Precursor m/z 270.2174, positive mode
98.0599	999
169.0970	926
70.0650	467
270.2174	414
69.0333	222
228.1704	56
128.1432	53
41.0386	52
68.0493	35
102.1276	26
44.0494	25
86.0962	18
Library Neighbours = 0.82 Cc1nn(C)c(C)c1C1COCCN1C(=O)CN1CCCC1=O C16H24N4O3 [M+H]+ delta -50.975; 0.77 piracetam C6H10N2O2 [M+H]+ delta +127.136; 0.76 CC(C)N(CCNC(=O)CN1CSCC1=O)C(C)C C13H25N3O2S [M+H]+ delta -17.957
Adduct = [M+H]+
Candidate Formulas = C14H27N3O2 (-0.8 ppm), C7H24FN9O (+5.0 ppm)
Formula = C14H27N3O2
Fragments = 169.0970 C8H13N2O2+; 98.0599 C5H8NO+; 70.0650 C4H8N+
Name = pramiracetam
Smiles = CC(C)N(CCNC(=O)CN1CCCC1=O)C(C)C
Instrument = Orbitrap ID-X, MSn scans merged into one pseudo-MS2
Collision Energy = stepped or merged NCE 20/30/40/60
